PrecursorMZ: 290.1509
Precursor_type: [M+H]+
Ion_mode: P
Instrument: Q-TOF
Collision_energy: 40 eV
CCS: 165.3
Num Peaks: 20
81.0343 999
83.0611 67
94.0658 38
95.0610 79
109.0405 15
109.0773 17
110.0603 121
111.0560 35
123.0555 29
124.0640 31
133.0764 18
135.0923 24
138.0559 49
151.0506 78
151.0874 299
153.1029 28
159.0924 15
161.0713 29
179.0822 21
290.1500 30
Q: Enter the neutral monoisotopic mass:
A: 289.1426
Q: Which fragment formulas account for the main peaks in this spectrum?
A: 151.0874 C8H11N2O+, 151.0506 C7H7N2O2+, 110.0603 C6H8NO+, 95.0610 C5H7N2+, 81.0343 C5H5O+
Q: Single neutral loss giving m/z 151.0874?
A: C7H9NO2
Q: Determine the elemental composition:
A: C15H19N3O3
Q: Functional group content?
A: amide, furan, pyrazole
Q: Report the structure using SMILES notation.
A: CN(Cc1ccco1)C(=O)C1CCOC1c1ccnn1C
